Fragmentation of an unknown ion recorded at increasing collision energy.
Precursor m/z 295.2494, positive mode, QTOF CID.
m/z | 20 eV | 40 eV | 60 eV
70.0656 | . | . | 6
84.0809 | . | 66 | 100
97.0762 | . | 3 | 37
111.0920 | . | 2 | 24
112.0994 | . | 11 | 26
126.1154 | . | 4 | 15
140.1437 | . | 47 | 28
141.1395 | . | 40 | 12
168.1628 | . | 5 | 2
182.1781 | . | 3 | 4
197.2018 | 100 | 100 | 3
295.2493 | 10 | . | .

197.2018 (C12H25N2+) is most intense at low collision energy but is overtaken by 84.0809 (C5H10N+) at high collision energy.
Q: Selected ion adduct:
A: [M+H]+
Q: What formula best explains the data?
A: C16H30N4O
Q: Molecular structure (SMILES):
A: CCc1nnc(C(C)N2CCN(CCC(C)(C)C)CC2)o1
